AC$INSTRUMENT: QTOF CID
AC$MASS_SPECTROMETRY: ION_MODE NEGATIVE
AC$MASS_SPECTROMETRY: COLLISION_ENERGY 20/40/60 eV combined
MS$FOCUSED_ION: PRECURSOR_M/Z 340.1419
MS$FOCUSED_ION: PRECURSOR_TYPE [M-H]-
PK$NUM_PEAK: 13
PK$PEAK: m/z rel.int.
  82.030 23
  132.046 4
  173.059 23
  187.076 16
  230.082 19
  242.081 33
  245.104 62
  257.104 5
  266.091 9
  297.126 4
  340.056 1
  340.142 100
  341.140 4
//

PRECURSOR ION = C17H18N5O3-
FORMULA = C17H19N5O3
RDBE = 11
SMILES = Cc1cc(CN(C)C(=O)c2cc(C3CC3)nc3c2c(=O)[nH]n3C)no1
